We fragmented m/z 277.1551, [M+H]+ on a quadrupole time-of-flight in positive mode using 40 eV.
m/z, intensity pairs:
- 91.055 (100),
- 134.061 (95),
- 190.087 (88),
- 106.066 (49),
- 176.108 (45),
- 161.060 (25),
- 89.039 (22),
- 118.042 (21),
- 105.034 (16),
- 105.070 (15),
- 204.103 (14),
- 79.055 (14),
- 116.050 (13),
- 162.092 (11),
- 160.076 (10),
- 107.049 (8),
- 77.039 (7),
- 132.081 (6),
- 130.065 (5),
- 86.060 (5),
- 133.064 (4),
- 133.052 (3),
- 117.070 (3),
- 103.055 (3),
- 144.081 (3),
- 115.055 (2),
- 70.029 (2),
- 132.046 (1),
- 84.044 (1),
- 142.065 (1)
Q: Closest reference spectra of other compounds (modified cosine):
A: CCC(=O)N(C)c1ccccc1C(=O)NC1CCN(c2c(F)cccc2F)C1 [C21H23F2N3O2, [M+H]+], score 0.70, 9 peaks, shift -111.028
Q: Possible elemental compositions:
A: C15H20N2O3 (+1.6 ppm), C13H25O4P (-4.4 ppm), C10H20F4N2O2 (+6.3 ppm); 13 CHNOPSFCl formulas within 10 ppm
Q: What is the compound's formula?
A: C15H20N2O3
Q: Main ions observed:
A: 190.087 C11H12NO2+, 176.108 C11H14NO+, 134.061 C8H8NO+, 106.066 C7H8N+, 91.055 C7H7+
Q: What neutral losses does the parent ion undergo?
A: C4H9NO (morpholine) to 190.087
Q: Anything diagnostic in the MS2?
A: 105.034 = benzoyl; 91.055 = benzyl/tropylium
Q: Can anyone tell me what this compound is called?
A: N-{[4-(morpholine-4-carbonyl)phenyl]methyl}propanamide
Q: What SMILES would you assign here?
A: c1cc(C(=O)N2CCOCC2)ccc1CNC(=O)CC
